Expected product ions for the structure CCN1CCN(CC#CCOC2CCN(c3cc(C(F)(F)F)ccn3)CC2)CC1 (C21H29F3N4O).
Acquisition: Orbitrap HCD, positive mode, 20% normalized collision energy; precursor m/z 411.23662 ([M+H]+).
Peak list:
127.12270 8 C7H15N2+
229.09477 5 C11H12F3N2+
411.23648 100 C21H30F3N4O+
